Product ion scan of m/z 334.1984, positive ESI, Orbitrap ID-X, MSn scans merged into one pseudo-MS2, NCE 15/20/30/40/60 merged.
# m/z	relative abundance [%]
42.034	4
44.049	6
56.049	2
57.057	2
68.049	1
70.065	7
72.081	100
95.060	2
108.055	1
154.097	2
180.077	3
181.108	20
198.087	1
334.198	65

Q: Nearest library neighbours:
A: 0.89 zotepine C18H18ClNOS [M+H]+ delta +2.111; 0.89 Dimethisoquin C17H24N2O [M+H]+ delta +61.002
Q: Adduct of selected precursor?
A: [M+H]+
Q: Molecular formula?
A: C15H23N7O2
Q: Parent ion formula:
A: C15H24N7O2+
Q: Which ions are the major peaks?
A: 181.108 C8H13N4O+; 72.081 C4H10N+; 70.065 C4H8N+; 44.049 C2H6N+; 42.034 C2H4N+
Q: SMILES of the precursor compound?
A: Cc1nc(C2CCN(C(=O)Nc3cnn(CCN(C)C)c3)C2)no1
